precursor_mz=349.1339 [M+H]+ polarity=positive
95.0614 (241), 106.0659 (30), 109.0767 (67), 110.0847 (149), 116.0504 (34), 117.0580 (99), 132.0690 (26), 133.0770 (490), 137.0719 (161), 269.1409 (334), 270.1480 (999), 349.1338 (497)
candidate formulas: C16H20N4O3S (+2.9 ppm), C12H25FO8S (+3.5 ppm), C9H25N4O6PS (+9.7 ppm); 87 CHNOPSFCl formulas within 10 ppm
formula: C16H20N4O3S
smiles: Cn1cc(CCC(=O)Nc2cccc3c2CCN3S(C)(=O)=O)cn1
instrument: Bruker timsTOF Pro 2
collision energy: 20/40/60 eV combined
ccs: 167.9
